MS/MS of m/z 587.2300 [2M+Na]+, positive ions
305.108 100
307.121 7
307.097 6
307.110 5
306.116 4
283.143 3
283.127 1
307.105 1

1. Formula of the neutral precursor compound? C14H19FN2OS
2. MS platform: Bruker timsTOF Pro 2
3. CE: 20 eV
4. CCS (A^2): 238.6
